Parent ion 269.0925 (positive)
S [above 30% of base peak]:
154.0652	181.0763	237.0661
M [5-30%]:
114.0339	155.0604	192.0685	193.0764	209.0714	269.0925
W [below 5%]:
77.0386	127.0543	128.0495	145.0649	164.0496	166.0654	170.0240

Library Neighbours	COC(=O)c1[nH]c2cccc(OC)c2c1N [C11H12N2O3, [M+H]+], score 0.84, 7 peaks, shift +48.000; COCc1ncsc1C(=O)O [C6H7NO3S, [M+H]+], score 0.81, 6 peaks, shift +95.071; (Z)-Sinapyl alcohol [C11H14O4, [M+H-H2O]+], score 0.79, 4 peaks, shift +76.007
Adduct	[M+H]+
Formula	C15H12N2O3
Precursor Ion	C15H13N2O3+
Class	Isoquinolones and derivatives
Groups	ester; methoxy; benzene ring; pyridine
Smiles	COC(=O)c1[nH]c(=O)c2ccccc2c1-c1ccc[nH]1
Instrument	Orbitrap ID-X, MSn scans merged into one pseudo-MS2
Collision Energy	stepped or merged NCE 15/20/40/60
